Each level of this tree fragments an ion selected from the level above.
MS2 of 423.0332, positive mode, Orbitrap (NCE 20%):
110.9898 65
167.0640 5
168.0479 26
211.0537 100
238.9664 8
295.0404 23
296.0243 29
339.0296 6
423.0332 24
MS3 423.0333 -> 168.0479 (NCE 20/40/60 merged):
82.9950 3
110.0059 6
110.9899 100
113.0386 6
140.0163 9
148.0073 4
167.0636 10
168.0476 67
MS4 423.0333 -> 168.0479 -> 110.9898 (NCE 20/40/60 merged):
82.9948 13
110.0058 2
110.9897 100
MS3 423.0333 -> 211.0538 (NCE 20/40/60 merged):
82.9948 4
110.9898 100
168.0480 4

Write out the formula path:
C19H17Cl2N2O3S+ -(C11H7Cl2NO2)-> C8H10NOS+ -(C3H7N)-> C5H3OS+
C19H17Cl2N2O3S+ -(C10H6Cl2O)-> C9H11N2O2S+
{"adduct": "[M+H]+", "formula": "C19H16Cl2N2O3S", "smiles": "O=C(NCCCNC(=O)c1cccs1)c1ccc(-c2ccc(Cl)c(Cl)c2)o1"}
